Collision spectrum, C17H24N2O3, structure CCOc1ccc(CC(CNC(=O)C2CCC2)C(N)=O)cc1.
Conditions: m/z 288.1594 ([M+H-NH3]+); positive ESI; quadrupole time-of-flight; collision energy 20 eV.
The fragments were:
189.0917 100 C12H13O2+
135.0807 17 C9H11O+
100.0762 13 C5H10NO+
206.1179 13 C12H16NO2+
177.0915 4 C11H13O2+
288.1608 3 C17H22NO3+
161.0604 2 C10H9O2+
107.0491 2 C7H7O+
CCS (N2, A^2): 168.4
